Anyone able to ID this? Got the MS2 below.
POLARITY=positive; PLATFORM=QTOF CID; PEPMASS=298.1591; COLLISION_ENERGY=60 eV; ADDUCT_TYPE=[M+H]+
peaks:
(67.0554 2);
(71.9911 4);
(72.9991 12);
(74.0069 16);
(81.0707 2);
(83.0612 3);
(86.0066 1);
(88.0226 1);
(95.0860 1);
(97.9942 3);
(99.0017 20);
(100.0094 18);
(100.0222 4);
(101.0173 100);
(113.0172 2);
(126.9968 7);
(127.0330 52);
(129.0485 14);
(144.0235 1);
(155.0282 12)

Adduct [M+H]+ -> M = 298.1591 - 1.0073 = 297.1518 Da
Mass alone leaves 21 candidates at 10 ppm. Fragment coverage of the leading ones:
C11H24FN3O3S -1.4 ppm, 52%
C14H23N3O2S +2.4 ppm, 87%
C13H25ClFNO3 +3.8 ppm, 24%
C9H24ClN7S +5.3 ppm, 59%
C9H21F2N7S -9.8 ppm, 80%
C14H23N3O2S accounts for m/z 126.9968 as C4H3N2OS+, something the runner-up C9H21F2N7S cannot do.
The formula C14H23N3O2S best accounts for the observed fragments, at +2.4 ppm and RDBE 5.
Consistent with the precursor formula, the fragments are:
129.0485 C5H9N2S+, loss of C9H15NO2
127.0330 C5H7N2S+, loss of C9H17NO2
101.0173 C3H5N2S+, loss of C11H19NO2
100.0094 C3H4N2S+, loss of C11H20NO2
99.0017 C3H3N2S+, loss of C11H21NO2
Final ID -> CCNc1ncc(C(=O)NCC2CCCC(C)(C)O2)s1 | C14H23N3O2S
